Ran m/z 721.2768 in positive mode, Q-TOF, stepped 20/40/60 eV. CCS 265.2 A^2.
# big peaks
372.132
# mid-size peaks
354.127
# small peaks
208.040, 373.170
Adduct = [2M+Na]+
Formula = C20H19N3O3
Precursor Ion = C40H38N6NaO6+
Fragments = 372.132 C20H19N3NaO3+
Smiles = N(CC)C(=O)c1cccc(NC(=O)Cn2c(=O)ccc3ccccc32)c1
